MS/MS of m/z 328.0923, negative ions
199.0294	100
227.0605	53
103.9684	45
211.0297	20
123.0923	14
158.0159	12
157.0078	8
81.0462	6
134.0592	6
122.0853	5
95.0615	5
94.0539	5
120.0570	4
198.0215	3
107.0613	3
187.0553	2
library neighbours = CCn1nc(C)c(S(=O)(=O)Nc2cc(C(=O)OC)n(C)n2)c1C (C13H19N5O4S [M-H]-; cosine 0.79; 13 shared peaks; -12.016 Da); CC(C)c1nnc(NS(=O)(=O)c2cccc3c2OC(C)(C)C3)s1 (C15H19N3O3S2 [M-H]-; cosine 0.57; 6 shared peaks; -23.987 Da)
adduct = [M-H]-
neutral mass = 329.0980
candidate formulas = C12H19N5O2S2 (+4.7 ppm), C9H15ClF3N7O (+5.2 ppm), C11H15N5O7 (+7.4 ppm); 62 CHNOPSFCl formulas within 10 ppm
formula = C12H19N5O2S2
smiles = CCn1nc(C)c(S(=O)(=O)Nc2nnc(C(C)C)s2)c1C
name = 1-ethyl-3,5-dimethyl-N-[5-(propan-2-yl)-1,3,4-thiadiazol-2-yl]-1H-pyrazole-4-sulfonamide
instrument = Bruker timsTOF Pro 2
collision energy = 60 eV
ccs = 175.9
